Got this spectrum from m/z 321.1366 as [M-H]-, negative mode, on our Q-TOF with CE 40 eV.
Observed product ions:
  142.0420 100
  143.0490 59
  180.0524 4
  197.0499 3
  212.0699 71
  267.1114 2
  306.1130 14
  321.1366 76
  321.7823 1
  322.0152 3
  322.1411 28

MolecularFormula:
C18H18N4O2
Can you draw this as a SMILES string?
CCc1nnc2n1CCN(C(=O)c1cccc3cc(O)ccc13)C2
